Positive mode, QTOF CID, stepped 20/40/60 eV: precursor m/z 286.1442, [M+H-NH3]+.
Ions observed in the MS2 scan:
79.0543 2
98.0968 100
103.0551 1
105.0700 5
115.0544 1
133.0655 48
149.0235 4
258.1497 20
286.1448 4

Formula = C17H22N2O3
Groups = amide, benzene ring, piperidine
Smiles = CC1CCN(C(=O)Cc2ccc3c(c2)CCO3)C(C(N)=O)C1
